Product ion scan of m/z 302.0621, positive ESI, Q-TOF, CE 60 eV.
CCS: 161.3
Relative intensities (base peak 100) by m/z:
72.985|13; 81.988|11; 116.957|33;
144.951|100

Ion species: [M+H]+. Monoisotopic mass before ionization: 301.0539. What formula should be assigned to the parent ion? C13H17ClNO3S+. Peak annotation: 144.951 C5H2ClOS+; 116.957 C4H2ClS+; 81.988 C4H2S+. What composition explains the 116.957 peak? C4H2ClS+. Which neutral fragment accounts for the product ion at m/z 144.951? C8H15NO2. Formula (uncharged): C13H16ClNO3S. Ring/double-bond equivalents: 6. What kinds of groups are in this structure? carboxylic acid, amide, piperidine, thiophene, aryl chloride. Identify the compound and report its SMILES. O=C(O)CCC1CCCN(C(=O)c2ccsc2Cl)C1.
